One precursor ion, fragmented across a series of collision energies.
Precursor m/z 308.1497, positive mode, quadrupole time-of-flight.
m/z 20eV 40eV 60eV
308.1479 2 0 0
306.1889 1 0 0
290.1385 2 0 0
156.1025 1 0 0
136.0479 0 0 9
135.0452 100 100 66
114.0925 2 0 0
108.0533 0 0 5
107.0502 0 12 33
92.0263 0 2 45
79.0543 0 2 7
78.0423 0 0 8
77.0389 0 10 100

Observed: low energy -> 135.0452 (C8H7O2+) base peak; high energy -> 77.0389 (C6H5+) base peak.
adduct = [M+H]+
fragments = 135.0452 C8H7O2+; 107.0502 C7H7O+; 92.0263 C6H4O+; 77.0389 C6H5+
formula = C16H21NO5
smiles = COc1ccc(C(=O)N(CCC(=O)O)C2CCOCC2)cc1
